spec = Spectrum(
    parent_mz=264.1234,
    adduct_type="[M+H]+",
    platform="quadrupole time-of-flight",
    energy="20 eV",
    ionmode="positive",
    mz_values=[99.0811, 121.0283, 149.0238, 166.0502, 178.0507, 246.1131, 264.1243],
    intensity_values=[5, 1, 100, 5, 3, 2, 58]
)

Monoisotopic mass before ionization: 263.1158. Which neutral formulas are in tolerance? C14H17NO4 (+1.4 ppm), C9H18ClN5O2 (+4.6 ppm), C7H14FN7O3 (+7.3 ppm); 14 CHNOPSFCl formulas within 10 ppm. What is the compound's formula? C14H17NO4. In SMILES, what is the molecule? CC1(CNC(=O)c2ccc(C(=O)O)cc2)CCOC1. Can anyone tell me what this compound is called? 4-{[(3-methyloxolan-3-yl)methyl]carbamoyl}benzoic acid.
